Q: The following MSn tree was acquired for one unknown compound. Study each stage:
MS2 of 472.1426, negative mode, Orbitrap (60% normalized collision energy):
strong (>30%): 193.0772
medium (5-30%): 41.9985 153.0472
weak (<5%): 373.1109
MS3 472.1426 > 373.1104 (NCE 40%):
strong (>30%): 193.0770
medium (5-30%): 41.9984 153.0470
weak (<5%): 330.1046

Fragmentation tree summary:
C25H19FN5O4- -(C4H5NO2)-> C21H14FN4O2-
ADDUCT: [M+HCOO]-
FORMULA: C24H18FN5O2
SMILES: N#CCCn1cc(C(=O)Nc2ccc(F)c(C(N)=O)c2)c(-c2cccc3ccccc23)n1
